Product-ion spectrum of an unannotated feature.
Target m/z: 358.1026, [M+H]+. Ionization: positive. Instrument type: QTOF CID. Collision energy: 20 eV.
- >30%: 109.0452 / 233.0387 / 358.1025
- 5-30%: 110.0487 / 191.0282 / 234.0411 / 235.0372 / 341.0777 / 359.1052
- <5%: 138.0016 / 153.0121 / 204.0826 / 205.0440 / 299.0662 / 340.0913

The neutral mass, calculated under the [M+H]+ assumption, is 358.1026 - 1.0073 = 357.0953 Da.
10 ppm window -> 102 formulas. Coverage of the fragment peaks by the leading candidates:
C15H17F2N3O3S -1.5 ppm, 92%
C18H16FN3O2S +1.7 ppm, 92%
C10H12FN9O5 +2.2 ppm, 92%
C9H17ClFN7O5 -2.9 ppm, 92%
C16H21FNO3PS -3.0 ppm, 92%
Fragments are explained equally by C18H16FN3O2S and C10H12FN9O5; identified formula C18H16FN3O2S (+1.7 ppm, RDBE 12).
Fragment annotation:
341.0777 C18H14FN2O2S+, loss of ammonia (H3N)
340.0913 C18H15FN3OS+, loss of water (H2O)
233.0387 C11H9N2O2S+, loss of C7H8FN
109.0452 C7H6F+, loss of C11H11N3O2S; fluorobenzyl
Hence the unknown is Cc1cc(CSc2ncccc2C(=O)NCc2ccc(F)cc2)no1, corresponding to C18H16FN3O2S.
